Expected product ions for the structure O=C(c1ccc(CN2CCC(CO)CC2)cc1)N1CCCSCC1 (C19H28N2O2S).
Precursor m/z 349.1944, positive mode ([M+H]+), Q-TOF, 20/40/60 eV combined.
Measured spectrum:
91.055 Th / 16 (C7H7+)
105.034 Th / 4 (C7H5O+)
115.048 Th / 4
116.054 Th / 3 (C5H10NS+)
117.071 Th / 3 (C9H9+)
118.042 Th / 2 (C8H6O+)
119.049 Th / 2 (C8H7O+)
156.081 Th / 2 (C11H10N+)
206.100 Th / 5 (C12H16NS+)
232.134 Th / 29 (C14H18NO2+)
234.096 Th / 10 (C13H16NOS+)
349.195 Th / 100 (C19H29N2O2S+)
CCS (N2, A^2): 192.7
